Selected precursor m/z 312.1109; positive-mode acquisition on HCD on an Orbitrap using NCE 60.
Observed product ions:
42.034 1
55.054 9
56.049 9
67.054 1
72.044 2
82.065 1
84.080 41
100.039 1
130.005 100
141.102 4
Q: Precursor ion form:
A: [M+H]+
Q: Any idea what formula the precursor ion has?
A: C14H19ClN3O3+
Q: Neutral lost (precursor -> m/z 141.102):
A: C7H6ClNO2
Q: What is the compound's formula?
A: C14H18ClN3O3
Q: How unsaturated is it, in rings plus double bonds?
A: 7
Q: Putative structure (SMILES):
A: CC(=O)NCC(=O)N1CCC(Oc2ccncc2Cl)CC1
